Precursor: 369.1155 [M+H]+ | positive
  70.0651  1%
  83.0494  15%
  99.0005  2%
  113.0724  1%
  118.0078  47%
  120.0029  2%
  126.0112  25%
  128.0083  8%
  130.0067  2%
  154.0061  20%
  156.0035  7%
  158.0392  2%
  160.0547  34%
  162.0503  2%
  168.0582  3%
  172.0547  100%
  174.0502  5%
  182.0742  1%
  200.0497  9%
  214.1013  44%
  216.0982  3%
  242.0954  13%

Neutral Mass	368.1074
Candidate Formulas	C24H17ClN2 (+0.5 ppm), C16H21ClN4O2S (+2.3 ppm), C12H11F3N10O (+3.5 ppm), C13H19ClF2N4O4 (+5.3 ppm), C17H20O9 (-6.8 ppm); 128 CHNOPSFCl formulas within 10 ppm
Formula	C16H21ClN4O2S
Precursor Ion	C16H22ClN4O2S+
Fragments	214.1013 C9H16N3OS+, 172.0547 C6H10N3OS+, 160.0547 C5H10N3OS+, 126.0112 C6H5ClN+, 118.0078 C2H4N3OS+
Smiles	CCCn1c(O)nnc1SC(C(=O)Nc1ccccc1Cl)C(C)C
Instrument	Bruker timsTOF Pro 2
Collision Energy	40 eV
Ccs	187.6
